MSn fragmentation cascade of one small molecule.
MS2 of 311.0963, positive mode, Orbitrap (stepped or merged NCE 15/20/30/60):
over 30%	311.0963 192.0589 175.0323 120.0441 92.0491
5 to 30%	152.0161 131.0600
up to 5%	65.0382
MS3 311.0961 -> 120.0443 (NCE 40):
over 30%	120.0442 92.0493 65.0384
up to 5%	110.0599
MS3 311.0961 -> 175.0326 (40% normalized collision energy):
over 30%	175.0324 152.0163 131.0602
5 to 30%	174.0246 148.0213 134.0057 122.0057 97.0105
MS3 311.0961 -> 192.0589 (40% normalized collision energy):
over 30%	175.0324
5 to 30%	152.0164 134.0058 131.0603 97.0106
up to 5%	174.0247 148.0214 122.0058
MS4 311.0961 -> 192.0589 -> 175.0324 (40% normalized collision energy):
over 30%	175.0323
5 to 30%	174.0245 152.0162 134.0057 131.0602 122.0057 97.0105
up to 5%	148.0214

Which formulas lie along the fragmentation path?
C16H15N4OS+ -(C9H9N3S)-> C7H6NO+
C16H15N4OS+ -(C7H8N2O)-> C9H7N2S+
C16H15N4OS+ -(C7H5NO)-> C9H10N3S+ -(H3N)-> C9H7N2S+
Q: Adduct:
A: [M+H]+
Q: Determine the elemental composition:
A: C16H14N4OS
Q: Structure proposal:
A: O=C(Cc1cccnc1)NCc1nccnc1-c1ccsc1
